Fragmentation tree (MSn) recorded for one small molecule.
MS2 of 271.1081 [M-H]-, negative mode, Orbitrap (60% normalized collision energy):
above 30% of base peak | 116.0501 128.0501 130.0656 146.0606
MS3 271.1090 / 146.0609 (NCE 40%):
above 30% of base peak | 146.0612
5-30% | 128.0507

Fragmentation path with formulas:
C15H15N2O3-, minus C6H7NO2 gives C9H8NO-
FORMULA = C15H16N2O3
SMILES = O=C(O)c1cn(CC(=O)N2CCCC2)c2ccccc12
